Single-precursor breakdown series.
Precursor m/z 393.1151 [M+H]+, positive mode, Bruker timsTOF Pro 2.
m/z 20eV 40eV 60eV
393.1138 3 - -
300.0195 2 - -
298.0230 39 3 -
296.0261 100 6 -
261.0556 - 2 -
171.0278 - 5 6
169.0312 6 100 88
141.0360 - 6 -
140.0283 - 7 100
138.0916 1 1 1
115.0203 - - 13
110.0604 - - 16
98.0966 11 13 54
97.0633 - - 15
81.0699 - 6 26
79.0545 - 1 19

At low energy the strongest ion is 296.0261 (C12H11ClN3O2S+), but at high energy 140.0283 (C5H6N3S+) outgrows it.
Formula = C18H21ClN4O2S
Smiles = CN(C(=O)CSc1nnc(COc2ccccc2Cl)n1C)C1=CCCC1
